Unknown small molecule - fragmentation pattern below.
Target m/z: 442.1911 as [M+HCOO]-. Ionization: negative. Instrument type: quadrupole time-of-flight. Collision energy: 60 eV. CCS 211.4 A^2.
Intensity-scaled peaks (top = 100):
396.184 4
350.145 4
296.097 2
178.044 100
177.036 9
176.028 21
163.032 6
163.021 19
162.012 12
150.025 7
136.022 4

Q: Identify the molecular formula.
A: C21H27N5OS
Q: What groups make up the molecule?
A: alcohol; aniline nitrogen; pyridine; piperidine; thiophene; pyrimidine
Q: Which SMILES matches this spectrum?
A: CCc1cc2c(NCc3ccc(N4CCCCC4CCO)nc3)ncnc2s1
